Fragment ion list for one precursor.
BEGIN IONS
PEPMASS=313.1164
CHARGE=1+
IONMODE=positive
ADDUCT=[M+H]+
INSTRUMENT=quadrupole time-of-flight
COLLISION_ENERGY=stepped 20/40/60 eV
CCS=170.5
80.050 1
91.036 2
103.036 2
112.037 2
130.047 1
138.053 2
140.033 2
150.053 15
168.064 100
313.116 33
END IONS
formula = C15H15F3N2O2
groups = alcohol, tertiary amine, benzene ring, pyrrolidine, trifluoromethyl
smiles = OC1(C(F)(F)F)CCN(Cc2cc(-c3ccccc3)on2)C1
